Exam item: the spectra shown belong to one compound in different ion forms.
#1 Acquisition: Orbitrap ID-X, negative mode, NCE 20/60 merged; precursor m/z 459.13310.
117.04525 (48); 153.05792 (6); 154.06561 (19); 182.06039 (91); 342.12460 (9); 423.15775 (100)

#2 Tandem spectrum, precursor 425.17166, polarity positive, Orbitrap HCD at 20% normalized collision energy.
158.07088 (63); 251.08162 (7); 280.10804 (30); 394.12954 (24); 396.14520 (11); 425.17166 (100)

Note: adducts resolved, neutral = 424.1637 from 459.13310 as [M+Cl]-; 424.1644 from 425.17166 as [M+H]+.
Neutral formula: C24H20N6O2. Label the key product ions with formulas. from the [M+Cl]- precursor, 423.15775 C24H19N6O2-, 117.04525 C7H5N2-. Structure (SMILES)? Cc1ccc(-c2cc(C(=O)NCc3nncn3-c3ccccc3)c3c(C)noc3n2)cc1.
